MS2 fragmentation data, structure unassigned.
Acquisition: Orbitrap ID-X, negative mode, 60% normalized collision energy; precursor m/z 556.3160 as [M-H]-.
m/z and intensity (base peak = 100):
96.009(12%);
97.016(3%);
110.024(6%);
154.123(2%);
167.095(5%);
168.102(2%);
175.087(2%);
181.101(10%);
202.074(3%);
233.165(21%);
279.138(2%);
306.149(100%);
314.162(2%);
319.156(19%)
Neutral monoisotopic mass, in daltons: 557.3254. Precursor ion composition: C34H42N3O4-. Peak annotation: 306.149 C20H20NO2-; 233.165 C14H21N2O-; 181.101 C14H13-; 167.095 C9H13NO2-; 110.024 C5H4NO2-; 97.016 C4H3NO2-; 96.009 C4H2NO2-. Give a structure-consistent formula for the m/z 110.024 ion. C5H4NO2-. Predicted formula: C34H43N3O4. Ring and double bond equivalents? 15. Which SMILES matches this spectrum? Cc1cc(CCCC(CC(=O)NO)C(=O)NC(C(=O)NC(C)c2ccccc2)C(C)(C)C)ccc1-c1ccccc1.
